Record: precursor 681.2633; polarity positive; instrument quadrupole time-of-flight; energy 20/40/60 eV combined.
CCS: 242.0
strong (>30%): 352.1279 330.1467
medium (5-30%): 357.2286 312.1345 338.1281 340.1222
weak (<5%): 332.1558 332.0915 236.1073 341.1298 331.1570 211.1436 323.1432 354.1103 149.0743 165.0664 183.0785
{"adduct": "[2M+Na]+", "formula": "C17H19N3O4", "rdbe": "10", "name": "3-[4-(2,5,6-trimethyl-3-oxo-2,3-dihydropyridazine-4-amido)phenyl]propanoic acid", "smiles": "Cc1nn(C)c(=O)c(C(=O)Nc2ccc(CCC(=O)O)cc2)c1C"}
